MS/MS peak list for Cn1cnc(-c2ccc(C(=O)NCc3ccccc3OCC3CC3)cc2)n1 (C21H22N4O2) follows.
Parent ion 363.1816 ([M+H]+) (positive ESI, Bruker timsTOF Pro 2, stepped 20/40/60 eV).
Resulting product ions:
S [over 30%]: 186.067 203.093 160.087 309.135 161.096 158.072 107.050
M [5 to 30%]: 119.050
